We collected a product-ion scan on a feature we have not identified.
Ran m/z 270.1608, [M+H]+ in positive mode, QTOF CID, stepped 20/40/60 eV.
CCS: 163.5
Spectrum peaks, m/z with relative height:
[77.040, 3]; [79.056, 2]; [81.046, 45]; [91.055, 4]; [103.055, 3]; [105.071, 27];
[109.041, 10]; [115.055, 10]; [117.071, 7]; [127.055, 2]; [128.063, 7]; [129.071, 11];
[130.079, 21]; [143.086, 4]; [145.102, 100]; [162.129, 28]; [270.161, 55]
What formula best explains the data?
C16H19N3O
What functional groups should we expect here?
amide; benzene ring; pyrazole
SMILES:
Cc1cccc(CC2CN(C(=O)Cc3ccn[nH]3)C2)c1
What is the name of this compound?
1-{3-[(3-methylphenyl)methyl]azetidin-1-yl}-2-(1H-pyrazol-5-yl)ethan-1-one
